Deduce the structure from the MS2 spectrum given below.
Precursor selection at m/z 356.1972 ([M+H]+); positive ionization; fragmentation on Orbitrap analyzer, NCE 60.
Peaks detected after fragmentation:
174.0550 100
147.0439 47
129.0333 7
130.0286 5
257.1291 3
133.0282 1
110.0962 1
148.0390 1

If [M+H]+ is correct, the neutral compound is 356.1972 - 1.0073 = 355.1899 Da.
Mass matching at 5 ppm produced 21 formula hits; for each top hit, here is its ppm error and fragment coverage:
C20H25N3O3 +0.9 ppm, 100%
C13H25N9OS -1.0 ppm, 70%
C15H26ClN7O +3.3 ppm, 93%
C14H26N7O2P +3.8 ppm, 100%
Tied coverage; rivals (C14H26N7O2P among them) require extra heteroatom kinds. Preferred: C20H25N3O3, +0.9 ppm, RDBE 10.
Here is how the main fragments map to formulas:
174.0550 C10H8NO2+, loss of C10H18N2O
130.0286 C8H4NO+, loss of C12H22N2O2
129.0333 C9H5O+, loss of C11H21N3O2
Candidate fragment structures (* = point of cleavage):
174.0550 *CCN1C(=O)c2ccccc2C1=O
Taken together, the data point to C1(=O)CCCCN1C1CCCN(CCN2C(=O)c3ccccc3C2=O)C1 (C20H25N3O3).
